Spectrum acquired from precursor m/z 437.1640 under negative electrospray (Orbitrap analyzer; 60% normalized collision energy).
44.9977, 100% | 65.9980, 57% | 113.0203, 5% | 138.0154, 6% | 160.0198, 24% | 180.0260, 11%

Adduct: [M+HCOO]-
Formula: C19H22F2N4O3
Fragments: 65.9980 C3NO-
Smiles: CC(C)C(=O)N1CCN(C(=O)NCc2cc(-c3ccc(F)cc3F)on2)CC1
